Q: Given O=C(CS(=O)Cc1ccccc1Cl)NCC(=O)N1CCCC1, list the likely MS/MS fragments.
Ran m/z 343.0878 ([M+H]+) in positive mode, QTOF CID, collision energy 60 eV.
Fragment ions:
<peaks>
	72.082;18 C4H10N+
	89.039;15 C7H5+
	99.000;8
	99.092;5 C5H11N2+
	125.016;100 C7H6Cl+
	127.087;9 C6H11N2O+
</peaks>
